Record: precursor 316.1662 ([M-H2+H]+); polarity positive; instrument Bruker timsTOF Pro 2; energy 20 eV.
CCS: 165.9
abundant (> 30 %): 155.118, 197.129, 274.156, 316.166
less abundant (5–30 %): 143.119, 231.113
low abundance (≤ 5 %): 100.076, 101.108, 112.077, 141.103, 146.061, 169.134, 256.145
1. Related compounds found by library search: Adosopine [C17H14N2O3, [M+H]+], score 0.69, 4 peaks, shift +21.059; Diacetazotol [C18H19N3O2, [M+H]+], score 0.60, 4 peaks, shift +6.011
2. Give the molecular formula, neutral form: C17H23N3O3
3. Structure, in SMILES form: Cc1cc(C(C)NC(=O)C2CCOC2c2cnn(C)c2)c(C)o1
